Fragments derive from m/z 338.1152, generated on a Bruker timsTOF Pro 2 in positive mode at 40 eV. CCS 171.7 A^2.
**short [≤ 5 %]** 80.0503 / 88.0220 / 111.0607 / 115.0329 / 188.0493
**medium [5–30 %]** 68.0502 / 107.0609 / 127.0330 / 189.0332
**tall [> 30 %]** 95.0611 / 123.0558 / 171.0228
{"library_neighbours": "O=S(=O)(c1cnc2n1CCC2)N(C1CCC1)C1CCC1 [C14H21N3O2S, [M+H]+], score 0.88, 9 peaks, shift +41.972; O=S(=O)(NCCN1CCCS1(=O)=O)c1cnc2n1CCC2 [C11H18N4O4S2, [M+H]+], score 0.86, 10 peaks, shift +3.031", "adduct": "[M+H]+", "candidate_formulas": "C13H18F3N3O2S (+2.2 ppm), C11H23F3NO3PS (-2.7 ppm), C12H20ClF4NO3 (+3.4 ppm), C19H16FN3S (+9.0 ppm); 71 CHNOPSFCl formulas within 10 ppm", "formula": "C13H18F3N3O2S", "smiles": "O=S(=O)(NC1(C(F)(F)F)CCCCC1)c1cnc2n1CCC2"}
